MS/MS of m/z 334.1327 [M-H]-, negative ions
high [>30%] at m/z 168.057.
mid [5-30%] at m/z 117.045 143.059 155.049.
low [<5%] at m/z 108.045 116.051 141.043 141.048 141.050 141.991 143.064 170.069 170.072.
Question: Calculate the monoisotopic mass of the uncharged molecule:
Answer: 335.1382
Question: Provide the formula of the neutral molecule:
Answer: C18H17N5O2
Question: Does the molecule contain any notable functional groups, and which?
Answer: amide, pyridine, imidazole
Question: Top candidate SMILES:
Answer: O=C(c1ocnc1C1CC1)N1CCc2nc[nH]c2C1c1cccnc1
Question: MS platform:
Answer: Bruker timsTOF Pro 2
Question: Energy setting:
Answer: 60 eV
Question: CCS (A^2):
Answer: 177.5
